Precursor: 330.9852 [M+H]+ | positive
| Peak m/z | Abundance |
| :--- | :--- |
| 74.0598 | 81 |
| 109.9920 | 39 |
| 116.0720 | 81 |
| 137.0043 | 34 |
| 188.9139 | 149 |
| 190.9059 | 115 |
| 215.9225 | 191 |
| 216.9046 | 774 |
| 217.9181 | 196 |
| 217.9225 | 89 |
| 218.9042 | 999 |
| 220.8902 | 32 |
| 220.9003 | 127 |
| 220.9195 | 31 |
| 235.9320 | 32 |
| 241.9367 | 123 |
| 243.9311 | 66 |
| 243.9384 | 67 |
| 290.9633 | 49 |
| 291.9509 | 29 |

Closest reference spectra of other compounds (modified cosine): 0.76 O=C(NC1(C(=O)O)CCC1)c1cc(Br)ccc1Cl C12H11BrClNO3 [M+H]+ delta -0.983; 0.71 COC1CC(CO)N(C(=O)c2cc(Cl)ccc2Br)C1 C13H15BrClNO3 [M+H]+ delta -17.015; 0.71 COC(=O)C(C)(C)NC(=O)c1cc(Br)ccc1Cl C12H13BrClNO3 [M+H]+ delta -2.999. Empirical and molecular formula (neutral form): C12H12BrClN2O2. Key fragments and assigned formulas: 241.9367 C9H6BrClN+; 216.9046 C7H3BrClO+; 215.9225 C7H4BrClN+; 109.9920 C6H3Cl+; 74.0598 C3H8NO+. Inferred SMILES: CC(=O)N1CC(NC(=O)c2cccc(Br)c2Cl)C1. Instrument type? Bruker timsTOF Pro 2. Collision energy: 40 eV. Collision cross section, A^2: 159.4.
